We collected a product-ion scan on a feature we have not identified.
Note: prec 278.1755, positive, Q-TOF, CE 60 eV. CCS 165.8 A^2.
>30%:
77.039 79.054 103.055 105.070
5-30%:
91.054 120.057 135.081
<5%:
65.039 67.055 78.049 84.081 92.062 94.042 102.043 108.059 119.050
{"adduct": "[M+H]+", "neutral_mass": "277.1678", "precursor_ion": "C16H24NO3+", "fragments": "135.081 C9H11O+; 105.070 C8H9+; 103.055 C8H7+; 79.054 C6H7+; 77.039 C6H5+", "diagnostic_ions": "91.054 = benzyl/tropylium, 77.039 = phenyl", "formula": "C16H23NO3", "rdbe": "6", "groups": "amide, alcohol, methoxy, benzene ring", "smiles": "COc1ccccc1C(C)CC(=O)NC1CC(C)(O)C1"}
